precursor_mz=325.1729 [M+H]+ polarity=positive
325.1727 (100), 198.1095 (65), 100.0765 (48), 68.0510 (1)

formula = C17H22F2N2O2
fragments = 198.1095 C11H14F2N+, 100.0765 C5H10NO+
groups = amide; methoxy; secondary amine; benzene ring; piperidine; pyrrolidine; aryl fluoride
smiles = COC1CNC(C(=O)N2CCC(c3ccc(F)c(F)c3)CC2)C1
instrument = Bruker timsTOF Pro 2
collision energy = 20 eV
ccs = 178.3
